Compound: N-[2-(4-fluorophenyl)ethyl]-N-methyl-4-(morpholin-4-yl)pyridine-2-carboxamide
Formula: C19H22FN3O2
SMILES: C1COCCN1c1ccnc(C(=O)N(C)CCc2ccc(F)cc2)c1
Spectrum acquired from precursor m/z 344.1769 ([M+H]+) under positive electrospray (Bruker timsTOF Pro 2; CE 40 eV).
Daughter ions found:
strong (>30%): 163.087 [C9H11N2O+]
medium (5-30%): 103.055 [C8H7+] 123.061 [C8H8F+] 181.097
weak (<5%): 135.092 [C8H11N2+] 204.113 [C11H14N3O+] 344.177 [C19H23FN3O2+]
